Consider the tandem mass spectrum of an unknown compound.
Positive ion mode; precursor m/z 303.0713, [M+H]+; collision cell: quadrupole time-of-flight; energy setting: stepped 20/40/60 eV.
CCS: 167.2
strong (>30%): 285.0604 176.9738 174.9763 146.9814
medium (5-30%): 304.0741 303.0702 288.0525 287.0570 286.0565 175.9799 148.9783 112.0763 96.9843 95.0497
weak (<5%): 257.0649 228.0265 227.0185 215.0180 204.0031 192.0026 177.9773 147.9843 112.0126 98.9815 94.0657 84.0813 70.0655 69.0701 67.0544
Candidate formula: C13H13ClF2N2O2. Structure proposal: O=C1CCCC(CNC(=O)c2cc(F)c(Cl)cc2F)N1. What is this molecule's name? 4-chloro-2,5-difluoro-N-{[(2R)-6-oxopiperidin-2-yl]methyl}benzamide.
